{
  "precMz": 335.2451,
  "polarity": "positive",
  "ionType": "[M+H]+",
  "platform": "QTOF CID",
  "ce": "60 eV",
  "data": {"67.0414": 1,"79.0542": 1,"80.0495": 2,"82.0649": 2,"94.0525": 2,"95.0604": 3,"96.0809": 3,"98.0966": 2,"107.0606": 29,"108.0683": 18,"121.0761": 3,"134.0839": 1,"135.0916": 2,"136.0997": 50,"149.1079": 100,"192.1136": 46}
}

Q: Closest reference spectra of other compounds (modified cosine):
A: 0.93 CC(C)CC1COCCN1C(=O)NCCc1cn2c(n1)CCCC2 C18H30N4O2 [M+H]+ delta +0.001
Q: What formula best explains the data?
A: C18H30N4O2
Q: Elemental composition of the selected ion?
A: C18H31N4O2+
Q: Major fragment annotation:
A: 192.1136 C10H14N3O+, 149.1079 C9H13N2+, 136.0997 C8H12N2+
Q: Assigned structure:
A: CCOCC1CCCN(C(=O)NCCc2cn3c(n2)CCCC3)C1
